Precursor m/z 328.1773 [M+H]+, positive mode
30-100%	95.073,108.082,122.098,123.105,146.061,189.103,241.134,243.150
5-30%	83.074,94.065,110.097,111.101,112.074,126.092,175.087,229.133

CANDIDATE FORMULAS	C17H21N5O2 (+1.5 ppm), C9H26ClN9S (-6.2 ppm), C14H31ClNO3P (-9.1 ppm), C15H31Cl2NO2 (-9.7 ppm); 30 CHNOPSFCl formulas within 10 ppm
FORMULA	C17H21N5O2
PRECURSOR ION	C17H22N5O2+
FRAGMENTS	243.150 C15H19N2O+; 241.134 C15H17N2O+; 123.105 C8H13N+; 122.098 C8H12N+; 95.073 C6H9N+
RDBE	10
GROUPS	alcohol; tertiary amine; nitrile; benzene ring; piperidine
NAME	2-(2-{3-hydroxy-3-[(1H-1,2,3-triazol-1-yl)methyl]piperidin-1-yl}ethoxy)benzonitrile
SMILES	N#Cc1ccccc1OCCN1CCCC(O)(Cn2ccnn2)C1
INSTRUMENT	Bruker timsTOF Pro 2
COLLISION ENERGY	40 eV
CCS	174.1
